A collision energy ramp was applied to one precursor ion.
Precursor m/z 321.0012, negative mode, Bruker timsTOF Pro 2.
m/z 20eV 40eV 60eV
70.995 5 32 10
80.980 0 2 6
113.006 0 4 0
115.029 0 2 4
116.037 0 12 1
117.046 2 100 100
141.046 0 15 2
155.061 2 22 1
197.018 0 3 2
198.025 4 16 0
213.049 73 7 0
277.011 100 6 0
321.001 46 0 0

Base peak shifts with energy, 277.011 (C12H9N2O2S2-) first, then 117.046 (C7H5N2-) at the top of the ramp.
{"adduct": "[M-H]-", "fragments": "277.011 C12H9N2O2S2-; 117.046 C7H5N2-", "formula": "C13H10N2O4S2", "smiles": "Cc1cc(S(=O)(=O)Nc2cccc(C#N)c2)sc1C(=O)O"}
